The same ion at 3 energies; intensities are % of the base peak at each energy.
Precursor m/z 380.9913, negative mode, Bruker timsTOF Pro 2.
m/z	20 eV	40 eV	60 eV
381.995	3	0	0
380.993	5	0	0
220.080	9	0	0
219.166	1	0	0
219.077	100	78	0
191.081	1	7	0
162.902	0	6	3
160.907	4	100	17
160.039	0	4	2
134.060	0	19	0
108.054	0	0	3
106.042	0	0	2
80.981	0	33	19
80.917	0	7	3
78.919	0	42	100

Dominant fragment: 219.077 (C11H11N2O3-) at low energy, 78.919 (Br-) at high energy.
{"adduct": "[M-H]-", "formula": "C15H15BrN2O3S", "smiles": "COc1cccc(CNC(=O)CNC(=O)c2ccc(Br)s2)c1"}
